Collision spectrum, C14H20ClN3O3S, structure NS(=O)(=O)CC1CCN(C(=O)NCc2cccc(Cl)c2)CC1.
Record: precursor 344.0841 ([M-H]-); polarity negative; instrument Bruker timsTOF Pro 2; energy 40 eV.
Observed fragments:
BIG PEAKS (above 30% of base peak): 79.9819 [H2NO2S-], 177.0706 [C6H13N2O2S-] | MID-SIZE PEAKS (5-30%): 78.9741 [HNO2S-] | SMALL PEAKS (below 5%): 61.9716 [NOS-]
CCS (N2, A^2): 180.8
